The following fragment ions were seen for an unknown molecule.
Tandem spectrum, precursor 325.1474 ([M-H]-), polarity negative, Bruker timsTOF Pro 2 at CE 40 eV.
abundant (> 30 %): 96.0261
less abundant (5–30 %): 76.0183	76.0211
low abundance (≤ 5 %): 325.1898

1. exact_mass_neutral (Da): 326.1543
2. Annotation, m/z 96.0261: C5H3FN-
3. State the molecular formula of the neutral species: C18H19FN4O
4. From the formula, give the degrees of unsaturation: 11
5. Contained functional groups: amide; tertiary amine; benzene ring; pyridine; indole; aryl fluoride
6. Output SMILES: CN(C)CCn1ccc2ccc(NC(=O)c3ccncc3F)cc21
